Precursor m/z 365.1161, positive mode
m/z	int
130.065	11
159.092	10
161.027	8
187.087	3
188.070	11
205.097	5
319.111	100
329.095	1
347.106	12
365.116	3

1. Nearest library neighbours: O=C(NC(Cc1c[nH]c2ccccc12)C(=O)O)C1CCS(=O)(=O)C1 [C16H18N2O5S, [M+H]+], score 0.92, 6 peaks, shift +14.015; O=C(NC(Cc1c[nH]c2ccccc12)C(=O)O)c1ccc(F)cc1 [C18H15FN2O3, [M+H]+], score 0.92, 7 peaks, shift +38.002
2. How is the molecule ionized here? [M+H]+
3. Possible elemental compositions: C14H24ClF3O3S (+0.4 ppm), C20H16F4O2 (+0.5 ppm), C17H20N2O5S (-1.3 ppm); 62 CHNOPSFCl formulas within 5 ppm
4. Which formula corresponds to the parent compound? C17H20N2O5S
5. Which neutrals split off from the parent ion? H2O (water) to 347.106, CH2O2 (formic acid (or H2O + CO)) to 319.111
6. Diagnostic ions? 159.092 = tryptophan immonium, 130.065 = indolylmethyl (quinolinium)
7. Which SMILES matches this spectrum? c12ccccc1c(CC(NC(=O)CC1CCS(=O)(=O)C1)C(=O)O)c[nH]2
8. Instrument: Orbitrap ID-X
9. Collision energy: NCE 20
